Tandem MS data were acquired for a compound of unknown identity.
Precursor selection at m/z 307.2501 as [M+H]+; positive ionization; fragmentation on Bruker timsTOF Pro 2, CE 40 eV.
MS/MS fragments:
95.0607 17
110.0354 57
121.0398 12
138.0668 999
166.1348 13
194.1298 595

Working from [M+H]+: M = 307.2501 - 1.0073 = 306.2428 Da.
With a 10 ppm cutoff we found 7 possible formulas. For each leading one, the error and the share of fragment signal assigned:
C15H35N2O2P -2.6 ppm, 98%
C17H30N4O +2.8 ppm, 100%
C16H35ClN2O -3.2 ppm, 98%
C16H34O5 +7.2 ppm, 0%
C10H27FN10 +7.9 ppm, 35%
Top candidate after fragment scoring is C17H30N4O at +2.8 ppm with RDBE 5.
Fragment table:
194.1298 C10H16N3O+, loss of C7H15N
138.0668 C6H8N3O+, loss of C11H23N
Fragment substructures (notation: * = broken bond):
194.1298 *C(=O)Nc1cnn(CC(C)C)c1CC
138.0668 *C(=O)Nc1cnn(*)c1CC
Matched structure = N-[5-ethyl-1-(2-methylpropyl)-1H-pyrazol-4-yl]-2,2,3,3-tetramethylazetidine-1-carboxamide, C17H30N4O, CCc1c(NC(=O)N2CC(C)(C)C2(C)C)cnn1CC(C)C
